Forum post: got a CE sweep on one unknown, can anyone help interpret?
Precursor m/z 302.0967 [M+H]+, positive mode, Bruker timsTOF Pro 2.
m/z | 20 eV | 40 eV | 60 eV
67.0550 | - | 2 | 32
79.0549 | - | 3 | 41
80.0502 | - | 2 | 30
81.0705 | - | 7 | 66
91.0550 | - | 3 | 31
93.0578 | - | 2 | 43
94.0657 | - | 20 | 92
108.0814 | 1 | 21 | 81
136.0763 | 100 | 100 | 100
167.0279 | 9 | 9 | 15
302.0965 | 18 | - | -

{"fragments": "167.0279 C7H7N2OS+; 136.0763 C8H10NO+; 108.0814 C7H10N+; 94.0657 C6H8N+; 93.0578 C6H7N+; 80.0502 C5H6N+", "formula": "C15H15N3O2S", "smiles": "Cc1csc2c(=O)n(Cc3nc4c(o3)CCCC4)cnc12"}
